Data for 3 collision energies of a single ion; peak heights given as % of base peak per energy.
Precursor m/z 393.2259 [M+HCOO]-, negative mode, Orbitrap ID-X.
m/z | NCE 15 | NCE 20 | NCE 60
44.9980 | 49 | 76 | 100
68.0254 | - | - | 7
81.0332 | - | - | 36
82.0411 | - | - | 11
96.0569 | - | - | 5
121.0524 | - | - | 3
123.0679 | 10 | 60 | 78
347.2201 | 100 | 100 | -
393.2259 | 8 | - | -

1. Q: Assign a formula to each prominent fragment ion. 347.2201 C17H27N6O2-, 123.0679 C5H7N4-, 82.0411 C3H4N3-, 81.0332 C3H3N3-
2. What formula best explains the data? C17H28N6O2
3. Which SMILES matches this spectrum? O=C(NCC1(N2CCOCC2)CCCCC1)N1CCn2cnnc2C1
